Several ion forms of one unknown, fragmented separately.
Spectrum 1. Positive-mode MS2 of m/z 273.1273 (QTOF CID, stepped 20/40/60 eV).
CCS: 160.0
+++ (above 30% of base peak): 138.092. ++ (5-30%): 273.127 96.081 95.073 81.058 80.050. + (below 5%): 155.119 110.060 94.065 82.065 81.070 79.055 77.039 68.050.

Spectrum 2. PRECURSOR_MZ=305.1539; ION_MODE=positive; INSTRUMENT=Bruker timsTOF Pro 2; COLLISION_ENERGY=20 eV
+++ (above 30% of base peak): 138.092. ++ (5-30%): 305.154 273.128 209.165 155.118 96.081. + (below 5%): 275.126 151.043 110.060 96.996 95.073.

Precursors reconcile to 304.1462 from 273.1273 as [M+H-CH3OH]+, 304.1466 from 305.1539 as [M+H]+.
Top-ranked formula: C13H24N2O4S. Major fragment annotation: from the [M+H-CH3OH]+ precursor, 138.092 C8H12NO+, 96.081 C6H10N+, 95.073 C6H9N+, 81.058 C5H7N+, 80.050 C5H6N+. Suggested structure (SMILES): C(CC)(CS(=O)(=O)NC(C)Cc1c(C)noc1C)OC.
